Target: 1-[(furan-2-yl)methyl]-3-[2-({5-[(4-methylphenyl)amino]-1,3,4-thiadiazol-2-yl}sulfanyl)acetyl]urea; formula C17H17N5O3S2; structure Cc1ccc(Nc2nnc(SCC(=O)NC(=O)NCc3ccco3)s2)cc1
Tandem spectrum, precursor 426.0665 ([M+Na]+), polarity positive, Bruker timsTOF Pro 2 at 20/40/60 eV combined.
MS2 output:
intense (above 30% of base peak):
286.0087 [C11H9N3NaOS2+]; 329.0150; 426.0665 [C17H17N5NaO3S2+]
moderate (5-30%):
150.0378; 154.0512; 264.0258 [C11H10N3OS2+]; 287.0068 [C12H7N4OS2+]; 288.0035 [C11H6N5OS2+]
